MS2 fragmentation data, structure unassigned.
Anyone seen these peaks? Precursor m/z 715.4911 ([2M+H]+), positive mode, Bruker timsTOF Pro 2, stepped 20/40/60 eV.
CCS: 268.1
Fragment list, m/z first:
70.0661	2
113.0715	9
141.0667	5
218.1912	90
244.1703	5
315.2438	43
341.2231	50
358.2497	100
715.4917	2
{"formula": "C21H31N3O2", "groups": "amide; urea; benzene ring; piperidine; pyrrolidine", "smiles": "CC(C)(C)c1ccc(C2CCN(C(=O)C3CCCN3C(N)=O)CC2)cc1", "name": "(2S)-2-[4-(4-tert-butylphenyl)piperidine-1-carbonyl]pyrrolidine-1-carboxamide"}
